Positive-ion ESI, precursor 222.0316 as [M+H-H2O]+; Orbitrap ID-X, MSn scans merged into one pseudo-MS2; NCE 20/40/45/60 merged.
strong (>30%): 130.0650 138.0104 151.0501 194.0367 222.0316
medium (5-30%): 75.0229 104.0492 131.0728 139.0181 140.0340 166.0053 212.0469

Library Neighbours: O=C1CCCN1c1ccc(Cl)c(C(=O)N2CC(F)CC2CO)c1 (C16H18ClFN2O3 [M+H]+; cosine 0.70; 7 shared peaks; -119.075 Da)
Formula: C11H10ClNO3
Neutral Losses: CO (carbon monoxide) to 194.0367
Groups: carboxylic acid; lactam; benzene ring; aryl chloride
Name: 2-CHLORO-5-(2-OXOPYRROLIDIN-1-YL)BENZOIC ACID
Smiles: C1CCC(=O)N1c1ccc(Cl)c(C(=O)O)c1
